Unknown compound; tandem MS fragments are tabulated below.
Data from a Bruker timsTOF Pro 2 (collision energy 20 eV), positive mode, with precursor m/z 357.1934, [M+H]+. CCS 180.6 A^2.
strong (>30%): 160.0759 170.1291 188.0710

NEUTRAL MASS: 356.1848
PRECURSOR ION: C19H25N4O3+
FORMULA: C19H24N4O3
RDBE: 10
GROUPS: amide, lactam, urea, benzene ring, piperidine
SMILES: O=C(CN1CCc2ccccc2C1=O)N1CCCC(N2CCNC2=O)C1
